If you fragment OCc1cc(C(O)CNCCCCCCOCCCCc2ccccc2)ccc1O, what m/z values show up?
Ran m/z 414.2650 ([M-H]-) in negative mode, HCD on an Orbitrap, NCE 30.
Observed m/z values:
ABUNDANT (above 30% of base peak)	394.237,396.253 [C25H34NO3-]
LESS ABUNDANT (5-30%)	366.242 [C24H32NO2-],378.242 [C25H32NO2-],414.263 [C25H36NO4-]
LOW ABUNDANCE (below 5%)	44.027,163.064 [C9H9NO2-]
